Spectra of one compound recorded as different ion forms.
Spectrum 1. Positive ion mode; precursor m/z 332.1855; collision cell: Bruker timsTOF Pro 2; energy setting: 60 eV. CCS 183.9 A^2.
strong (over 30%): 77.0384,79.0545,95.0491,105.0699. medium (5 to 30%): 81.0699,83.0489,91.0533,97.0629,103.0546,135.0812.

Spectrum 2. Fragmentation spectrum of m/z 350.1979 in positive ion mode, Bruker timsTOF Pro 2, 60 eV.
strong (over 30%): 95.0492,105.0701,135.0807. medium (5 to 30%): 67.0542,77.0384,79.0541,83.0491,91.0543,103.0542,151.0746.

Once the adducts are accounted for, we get 349.1888 from 332.1855 as [M+H-H2O]+; 349.1906 from 350.1979 as [M+H]+.
1. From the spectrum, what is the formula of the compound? C19H27NO5
2. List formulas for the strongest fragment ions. from the [M+H-H2O]+ precursor, 135.0812 C9H11O+, 105.0699 C8H9+, 95.0491 C6H7O+, 79.0545 C6H7+, 77.0384 C6H5+
3. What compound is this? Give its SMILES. c1(OCCC(=O)NCC(C(=O)O)C2CCOCC2)cc(C)ccc1C
